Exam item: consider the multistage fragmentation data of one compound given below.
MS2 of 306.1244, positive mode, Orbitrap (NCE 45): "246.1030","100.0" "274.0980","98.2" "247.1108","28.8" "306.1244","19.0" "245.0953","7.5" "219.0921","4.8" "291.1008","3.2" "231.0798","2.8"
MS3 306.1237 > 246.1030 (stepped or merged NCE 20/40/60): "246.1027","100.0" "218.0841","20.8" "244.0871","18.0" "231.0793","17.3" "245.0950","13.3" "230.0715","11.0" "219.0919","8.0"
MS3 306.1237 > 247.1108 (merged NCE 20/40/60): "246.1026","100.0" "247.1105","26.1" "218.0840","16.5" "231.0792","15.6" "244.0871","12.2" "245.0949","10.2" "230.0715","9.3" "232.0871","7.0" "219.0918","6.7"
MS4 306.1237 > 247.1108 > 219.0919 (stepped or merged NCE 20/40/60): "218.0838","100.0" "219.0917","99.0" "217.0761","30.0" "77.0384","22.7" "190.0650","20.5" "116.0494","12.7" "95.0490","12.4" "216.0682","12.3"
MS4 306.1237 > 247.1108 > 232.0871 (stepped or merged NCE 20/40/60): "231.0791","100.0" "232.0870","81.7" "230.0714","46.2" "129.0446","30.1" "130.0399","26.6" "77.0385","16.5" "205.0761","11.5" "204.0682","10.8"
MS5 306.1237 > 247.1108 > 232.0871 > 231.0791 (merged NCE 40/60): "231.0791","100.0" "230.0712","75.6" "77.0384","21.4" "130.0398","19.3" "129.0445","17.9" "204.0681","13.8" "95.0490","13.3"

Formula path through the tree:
C18H16N3O2+ -(C2H4O2)-> C16H12N3+
Question: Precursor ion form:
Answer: [M+H]+
Question: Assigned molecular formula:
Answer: C18H15N3O2
Question: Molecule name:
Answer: methyl 9-methyl-2-phenyl-9H-imidazo[1,2-a]benzimidazole-3-carboxylate
Question: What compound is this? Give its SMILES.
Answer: c1cccc2c1n(C)c1nc(-c3ccccc3)c(C(=O)OC)n21
